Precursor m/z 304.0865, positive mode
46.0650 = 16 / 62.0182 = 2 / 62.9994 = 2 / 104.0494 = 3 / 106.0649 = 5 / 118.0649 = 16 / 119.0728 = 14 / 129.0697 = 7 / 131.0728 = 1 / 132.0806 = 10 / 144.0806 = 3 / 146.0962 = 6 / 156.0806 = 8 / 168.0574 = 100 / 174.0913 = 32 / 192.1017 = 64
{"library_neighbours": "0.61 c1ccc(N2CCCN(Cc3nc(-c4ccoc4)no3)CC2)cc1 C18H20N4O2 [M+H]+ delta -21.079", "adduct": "[M+H]+", "formula": "C14H19Cl2NO2", "class": "Organonitrogen compounds / Nitrogen mustard compounds", "smiles": "O=C(O)CCCc1ccc(N(CCCl)CCCl)cc1", "name": "chlorambucil", "instrument": "Orbitrap ID-X", "collision_energy": "NCE 60%"}
